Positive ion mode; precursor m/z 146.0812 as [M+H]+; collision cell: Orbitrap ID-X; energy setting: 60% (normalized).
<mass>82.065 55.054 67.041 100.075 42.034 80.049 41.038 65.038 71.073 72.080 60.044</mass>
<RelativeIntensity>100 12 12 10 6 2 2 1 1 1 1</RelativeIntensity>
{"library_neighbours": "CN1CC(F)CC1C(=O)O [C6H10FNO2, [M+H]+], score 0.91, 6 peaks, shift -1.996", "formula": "C6H11NO3", "precursor_ion": "C6H12NO3+", "fragments": "100.075 C5H10NO+, 82.065 C5H8N+, 67.041 C4H5N+, 55.054 C4H7+, 42.034 C2H4N+", "groups": "carboxylic acid; alcohol; secondary amine; pyrrolidine", "smiles": "CC1(C(=O)O)CC(O)CN1", "name": "4-Hydroxy-2-methylpyrrolidine-2-carboxylic acid"}
